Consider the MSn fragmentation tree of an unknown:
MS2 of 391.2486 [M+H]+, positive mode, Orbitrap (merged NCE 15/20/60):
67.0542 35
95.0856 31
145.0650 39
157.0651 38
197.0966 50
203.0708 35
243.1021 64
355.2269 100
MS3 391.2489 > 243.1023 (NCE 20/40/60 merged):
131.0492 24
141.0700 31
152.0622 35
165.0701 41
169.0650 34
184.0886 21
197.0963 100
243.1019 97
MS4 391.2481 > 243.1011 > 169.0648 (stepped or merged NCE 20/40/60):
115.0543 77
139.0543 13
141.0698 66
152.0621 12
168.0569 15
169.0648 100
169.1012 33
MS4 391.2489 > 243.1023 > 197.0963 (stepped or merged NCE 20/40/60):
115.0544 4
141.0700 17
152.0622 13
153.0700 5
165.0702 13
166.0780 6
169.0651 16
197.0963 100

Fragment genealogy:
C23H35O5+ -(C8H20O2)-> C15H15O3+ -(C3H6O2)-> C12H9O+
C23H35O5+ -(C8H20O2)-> C15H15O3+ -(CH2O2)-> C14H13O+
1. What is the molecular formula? C23H34O5
2. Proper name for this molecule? Treprostinil
3. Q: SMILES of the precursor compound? CCCCCC(O)CCC1C(O)CC2Cc3c(cccc3OCC(=O)O)CC21
